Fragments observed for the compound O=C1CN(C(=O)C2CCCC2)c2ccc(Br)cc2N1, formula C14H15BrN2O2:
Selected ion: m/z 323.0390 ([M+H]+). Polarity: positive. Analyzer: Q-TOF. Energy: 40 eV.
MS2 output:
#Mass	Abund	Ion
69.070	38	C5H9+
93.058	16	C6H7N+
171.976	13	C6H7BrN+
197.107	9	C13H13N2+
198.987	100	C7H8BrN2+
Collision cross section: 166.3
